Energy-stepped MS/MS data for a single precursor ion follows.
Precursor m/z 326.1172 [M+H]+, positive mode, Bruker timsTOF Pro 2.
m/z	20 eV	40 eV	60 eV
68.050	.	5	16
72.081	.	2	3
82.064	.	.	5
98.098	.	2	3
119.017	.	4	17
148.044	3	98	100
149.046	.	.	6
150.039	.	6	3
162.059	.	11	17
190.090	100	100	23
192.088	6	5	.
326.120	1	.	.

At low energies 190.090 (C8H16NO2S+) dominates the spectrum; 148.044 (C5H10NO2S+) does so at high energies.
1. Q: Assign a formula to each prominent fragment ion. 190.090 C8H16NO2S+; 162.059 C6H12NO2S+; 148.044 C5H10NO2S+; 119.017 C4H7O2S+; 68.050 C4H6N+
2. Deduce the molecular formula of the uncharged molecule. C14H19N3O4S
3. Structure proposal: CCCN(Cc1nc(-c2ccoc2)no1)C1CCS(=O)(=O)C1
